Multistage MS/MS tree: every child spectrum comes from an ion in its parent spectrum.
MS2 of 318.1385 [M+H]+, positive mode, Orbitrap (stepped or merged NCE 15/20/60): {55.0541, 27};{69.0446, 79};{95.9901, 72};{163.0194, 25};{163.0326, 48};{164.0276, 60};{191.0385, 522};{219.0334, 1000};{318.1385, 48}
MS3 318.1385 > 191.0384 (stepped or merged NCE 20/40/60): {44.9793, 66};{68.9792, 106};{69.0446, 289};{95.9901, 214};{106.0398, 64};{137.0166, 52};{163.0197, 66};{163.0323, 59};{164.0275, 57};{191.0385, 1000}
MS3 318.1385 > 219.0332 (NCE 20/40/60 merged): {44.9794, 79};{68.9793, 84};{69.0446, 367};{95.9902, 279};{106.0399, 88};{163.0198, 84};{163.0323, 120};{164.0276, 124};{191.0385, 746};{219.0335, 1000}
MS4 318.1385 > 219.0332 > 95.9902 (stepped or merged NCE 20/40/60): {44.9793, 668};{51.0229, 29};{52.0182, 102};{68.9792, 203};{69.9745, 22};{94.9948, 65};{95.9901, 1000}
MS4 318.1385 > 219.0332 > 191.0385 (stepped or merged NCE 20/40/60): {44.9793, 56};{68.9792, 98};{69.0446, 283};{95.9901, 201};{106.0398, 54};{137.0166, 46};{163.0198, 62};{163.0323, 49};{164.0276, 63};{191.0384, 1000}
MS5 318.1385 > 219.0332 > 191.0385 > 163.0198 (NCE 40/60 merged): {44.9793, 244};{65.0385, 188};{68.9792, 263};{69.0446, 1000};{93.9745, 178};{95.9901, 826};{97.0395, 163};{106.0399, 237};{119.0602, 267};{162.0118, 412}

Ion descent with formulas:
C15H20N5OS+ -(C7H13NO)-> C8H7N4S+
C15H20N5OS+ -(C6H13N)-> C9H7N4OS+ -(C5H5N3O)-> C4H2NS+
C15H20N5OS+ -(C6H13N)-> C9H7N4OS+ -(CO)-> C8H7N4S+ -(CH2N)-> C7H5N3S+
FORMULA	C15H19N5OS
SMILES	O=C(CSc1ccc(-n2cccn2)nn1)NC1CCCCC1
